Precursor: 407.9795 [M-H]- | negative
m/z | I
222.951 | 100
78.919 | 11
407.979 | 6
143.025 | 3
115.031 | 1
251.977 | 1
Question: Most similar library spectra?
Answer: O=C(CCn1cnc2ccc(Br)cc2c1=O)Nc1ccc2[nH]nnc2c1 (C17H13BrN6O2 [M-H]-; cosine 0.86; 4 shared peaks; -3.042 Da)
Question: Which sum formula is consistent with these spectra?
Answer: C16H10BrF2N3O3
Question: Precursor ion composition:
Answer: C16H9BrF2N3O3-
Question: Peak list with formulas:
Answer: 222.951 C8H4BrN2O-; 78.919 Br-
Question: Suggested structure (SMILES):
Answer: O=C(NCc1noc(-c2cccc(Br)c2)n1)c1c(O)cc(F)cc1F
Question: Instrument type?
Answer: Bruker timsTOF Pro 2
Question: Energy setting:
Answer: 20/40/60 eV combined
Question: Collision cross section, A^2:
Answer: 188.6
